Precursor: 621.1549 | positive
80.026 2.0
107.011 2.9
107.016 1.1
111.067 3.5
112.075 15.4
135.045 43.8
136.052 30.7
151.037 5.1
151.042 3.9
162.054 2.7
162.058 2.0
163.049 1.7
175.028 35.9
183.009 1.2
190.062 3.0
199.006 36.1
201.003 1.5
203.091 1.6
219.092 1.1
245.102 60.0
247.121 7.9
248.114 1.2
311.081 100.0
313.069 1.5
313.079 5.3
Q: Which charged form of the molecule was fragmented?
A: [2M+H]+
Q: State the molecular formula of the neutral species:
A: C12H14N4O4S
Q: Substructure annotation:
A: sulfonamide, benzene ring
Q: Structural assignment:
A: CCc1n[nH]c(NS(=O)(=O)c2ccc3c(c2)OCCO3)n1
Q: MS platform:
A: Bruker timsTOF Pro 2
Q: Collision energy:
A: 60 eV
Q: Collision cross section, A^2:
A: 236.4
